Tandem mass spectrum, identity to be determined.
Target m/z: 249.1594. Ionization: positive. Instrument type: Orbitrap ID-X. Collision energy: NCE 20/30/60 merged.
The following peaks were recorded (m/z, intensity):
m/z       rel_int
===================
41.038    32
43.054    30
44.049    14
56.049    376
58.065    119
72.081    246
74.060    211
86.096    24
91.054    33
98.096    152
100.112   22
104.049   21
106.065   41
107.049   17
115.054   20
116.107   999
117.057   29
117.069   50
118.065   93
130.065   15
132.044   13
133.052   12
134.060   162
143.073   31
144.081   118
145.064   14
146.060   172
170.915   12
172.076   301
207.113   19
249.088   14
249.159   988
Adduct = [M+H]+
Precursor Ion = C14H21N2O2+
Fragments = 172.076 C11H10NO+, 116.107 C6H14NO+, 74.060 C3H8NO+, 72.081 C4H10N+, 56.049 C3H6N+
Formula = C14H20N2O2
Class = Indoles and derivatives / Indoles
Groups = alcohol, secondary amine, benzene ring, indole
Name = pindolol
Smiles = CC(C)NCC(O)COc1cccc2[nH]ccc12
